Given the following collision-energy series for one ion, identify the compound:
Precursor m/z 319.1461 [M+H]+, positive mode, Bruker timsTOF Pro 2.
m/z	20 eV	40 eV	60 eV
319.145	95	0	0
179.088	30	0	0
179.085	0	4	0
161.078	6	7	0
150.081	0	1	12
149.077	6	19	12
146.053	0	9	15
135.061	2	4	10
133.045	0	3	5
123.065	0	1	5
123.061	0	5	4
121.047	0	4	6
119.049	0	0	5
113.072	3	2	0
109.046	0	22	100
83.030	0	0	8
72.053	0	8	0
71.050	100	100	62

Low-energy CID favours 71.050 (C4H7O+), whereas high-energy CID favours 109.046 (C7H6F+).
1. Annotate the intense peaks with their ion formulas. 179.088 C11H12FO+; 149.077 C10H10F+; 146.053 C10H7F+; 135.061 C9H8F+; 109.046 C7H6F+; 71.050 C4H7O+
2. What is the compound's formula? C17H19FN2O3
3. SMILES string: Fc1cccc(C2(c3nc(C4CCCO4)no3)CCOCC2)c1
4. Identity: 5-[4-(3-fluorophenyl)oxan-4-yl]-3-(oxolan-2-yl)-1,2,4-oxadiazole
